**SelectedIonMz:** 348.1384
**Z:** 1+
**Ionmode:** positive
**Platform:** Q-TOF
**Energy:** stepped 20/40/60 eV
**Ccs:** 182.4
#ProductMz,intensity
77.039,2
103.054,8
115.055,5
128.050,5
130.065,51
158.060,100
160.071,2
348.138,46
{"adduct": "[M+H]+", "precursor_ion": "C17H22N3O3S+", "formula": "C17H21N3O3S", "smiles": "O=c1[nH]c2ccccc2cc1CN1CCC(S(=O)(=O)NC2CC2)C1"}
